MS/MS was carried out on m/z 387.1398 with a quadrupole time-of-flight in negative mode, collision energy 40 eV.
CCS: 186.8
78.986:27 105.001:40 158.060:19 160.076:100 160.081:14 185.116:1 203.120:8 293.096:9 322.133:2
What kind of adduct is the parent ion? [M+HCOO]-. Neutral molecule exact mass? 342.1413. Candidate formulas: C10H23ClN6O5 (-0.7 ppm), C16H23FN2O3S (+0.7 ppm), C15H25ClF2O4 (+1.9 ppm), C11H26N4O4S2 (+6.0 ppm), C16H18N6O3 (-7.1 ppm); 63 CHNOPSFCl formulas within 10 ppm. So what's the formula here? C16H23FN2O3S. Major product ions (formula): 160.076 C10H10NO-; 105.001 C3H5O2S-; 78.986 CH3O2S-. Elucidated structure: N1(CCNC(=O)C(C)Cc2ccccc2F)CCS(=O)(=O)CC1.
